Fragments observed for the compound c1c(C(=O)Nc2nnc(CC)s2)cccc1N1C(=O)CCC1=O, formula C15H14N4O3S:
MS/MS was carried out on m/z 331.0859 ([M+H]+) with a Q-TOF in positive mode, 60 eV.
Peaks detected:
- dominant [30-100%]: 104.050; 132.045
- intermediate [5-30%]: 77.038; 78.032; 105.036; 118.066; 146.060
- minor [0-5%]: 77.036; 117.058; 174.055; 175.056; 202.054; 203.054
